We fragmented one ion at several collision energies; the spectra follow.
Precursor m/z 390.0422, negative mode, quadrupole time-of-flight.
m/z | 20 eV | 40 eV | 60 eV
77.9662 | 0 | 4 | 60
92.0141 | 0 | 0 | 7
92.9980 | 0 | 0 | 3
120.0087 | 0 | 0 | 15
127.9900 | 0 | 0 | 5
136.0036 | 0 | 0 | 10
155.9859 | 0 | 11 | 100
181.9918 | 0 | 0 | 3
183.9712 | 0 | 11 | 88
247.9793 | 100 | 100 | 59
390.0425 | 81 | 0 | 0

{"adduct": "[M-H]-", "formula": "C15H18ClNO7S", "smiles": "O=C(O)C1(CNS(=O)(=O)c2cc3c(cc2Cl)OCCO3)CCOCC1"}
